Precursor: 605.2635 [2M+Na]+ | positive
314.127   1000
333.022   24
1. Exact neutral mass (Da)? 291.1383
2. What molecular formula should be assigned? C15H18FN3O2
3. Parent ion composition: C30H36F2N6NaO4+
4. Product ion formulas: 314.127 C15H18FN3NaO2+
5. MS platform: Bruker timsTOF Pro 2
6. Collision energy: stepped 20/40/60 eV
7. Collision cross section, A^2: 238.1
